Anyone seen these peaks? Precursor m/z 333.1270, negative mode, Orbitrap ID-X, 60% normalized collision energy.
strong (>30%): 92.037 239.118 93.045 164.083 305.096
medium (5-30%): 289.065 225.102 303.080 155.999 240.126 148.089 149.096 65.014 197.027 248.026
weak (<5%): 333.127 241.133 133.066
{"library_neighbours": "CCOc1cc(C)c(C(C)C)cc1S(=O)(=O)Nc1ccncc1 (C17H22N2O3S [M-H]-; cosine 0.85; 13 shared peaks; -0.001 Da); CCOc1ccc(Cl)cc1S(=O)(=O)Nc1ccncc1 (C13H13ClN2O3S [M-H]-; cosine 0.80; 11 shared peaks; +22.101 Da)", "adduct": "[M-H]-", "neutral_mass": "334.1351", "candidate_formulas": "C14H20F2N2O5 (+0.7 ppm), C17H22N2O3S (-2.5 ppm), C7H18ClF3N10 (-4.1 ppm); 34 CHNOPSFCl formulas within 5 ppm", "formula": "C17H22N2O3S", "fragments": "305.096 C15H17N2O3S-, 93.045 C5H5N2-, 92.037 C5H4N2-", "neutral_losses": "C2H4 (ethylene) to 305.096", "smiles": "CCOc1ccc(C(C)(C)C)cc1S(=O)(=O)Nc1ccncc1"}
